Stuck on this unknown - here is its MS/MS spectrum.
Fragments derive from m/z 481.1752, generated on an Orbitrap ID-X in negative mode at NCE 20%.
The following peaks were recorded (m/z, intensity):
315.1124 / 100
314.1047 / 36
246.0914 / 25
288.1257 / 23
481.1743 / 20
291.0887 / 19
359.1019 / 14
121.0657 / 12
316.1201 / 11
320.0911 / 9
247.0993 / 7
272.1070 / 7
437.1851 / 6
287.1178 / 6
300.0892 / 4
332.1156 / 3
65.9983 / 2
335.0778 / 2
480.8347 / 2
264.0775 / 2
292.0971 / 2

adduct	[M-H]-
neutral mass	482.1842
precursor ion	C29H25N2O5-
fragments	315.1124 C20H15N2O2-; 291.0887 C18H13NO3-; 246.0914 C17H12NO-
formula	C29H26N2O5
rdbe	18
groups	carboxylic acid, carbamate, benzene ring
smiles	Cc1noc(-c2ccc(-c3ccc(C4(C(=O)O)CC4)cc3)cc2)c1NC(=O)OC(C)c1ccccc1
